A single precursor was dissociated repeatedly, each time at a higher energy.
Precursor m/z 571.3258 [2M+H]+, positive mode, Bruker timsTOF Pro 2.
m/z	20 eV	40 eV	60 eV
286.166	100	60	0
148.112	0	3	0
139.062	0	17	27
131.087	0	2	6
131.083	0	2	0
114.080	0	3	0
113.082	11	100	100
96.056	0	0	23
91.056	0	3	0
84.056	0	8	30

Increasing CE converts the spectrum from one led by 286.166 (C15H20N5O+) to one led by 113.082 (C4H9N4+).
Q: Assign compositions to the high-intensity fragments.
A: 286.166 C15H20N5O+; 139.062 C5H7N4O+; 113.082 C4H9N4+; 96.056 C4H6N3+; 84.056 C3H6N3+
Q: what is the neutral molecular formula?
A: C15H19N5O
Q: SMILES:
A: Cn1ncnc1CNC(=O)NC1CC(c2ccccc2)C1
Q: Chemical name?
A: 1-[(1-methyl-1H-1,2,4-triazol-5-yl)methyl]-3-(3-phenylcyclobutyl)urea
